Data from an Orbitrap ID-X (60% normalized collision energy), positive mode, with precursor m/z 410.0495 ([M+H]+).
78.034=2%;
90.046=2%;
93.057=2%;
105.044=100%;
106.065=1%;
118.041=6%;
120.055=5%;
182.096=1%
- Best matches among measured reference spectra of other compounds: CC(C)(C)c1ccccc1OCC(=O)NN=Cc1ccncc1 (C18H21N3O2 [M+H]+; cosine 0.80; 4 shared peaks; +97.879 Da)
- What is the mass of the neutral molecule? 409.0426
- Provide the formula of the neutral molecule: C20H16BrN3O2
- Formula, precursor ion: C20H17BrN3O2+
- Rings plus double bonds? 14
- What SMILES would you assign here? O=C(NN=Cc1ccncc1)c1ccc(COc2ccccc2Br)cc1
